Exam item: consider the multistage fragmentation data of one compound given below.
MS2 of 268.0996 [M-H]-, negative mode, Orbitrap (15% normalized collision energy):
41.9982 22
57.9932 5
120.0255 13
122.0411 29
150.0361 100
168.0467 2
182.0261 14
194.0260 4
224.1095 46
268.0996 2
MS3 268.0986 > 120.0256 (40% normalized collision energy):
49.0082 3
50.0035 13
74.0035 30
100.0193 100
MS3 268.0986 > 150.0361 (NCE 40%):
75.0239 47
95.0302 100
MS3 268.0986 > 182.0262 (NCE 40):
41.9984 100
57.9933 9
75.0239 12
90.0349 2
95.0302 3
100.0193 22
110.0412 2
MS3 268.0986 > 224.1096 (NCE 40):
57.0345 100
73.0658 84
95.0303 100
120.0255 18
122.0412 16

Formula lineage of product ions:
C13H15FNO4- -(C6H12O4)-> C7H3FN-
C13H15FNO4- -(C5H10O3)-> C8H5FNO-
C13H15FNO4- -(C5H10O)-> C8H5FNO3-
C13H15FNO4- -(CO2)-> C12H15FNO2-
Formula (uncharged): C13H16FNO4
Structure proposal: O(C(=O)NC(C(=O)O)c1cccc(F)c1)C(C)(C)C
Best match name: boc-(r)-2-amino-2-(3-fluorophenyl)acetic acid
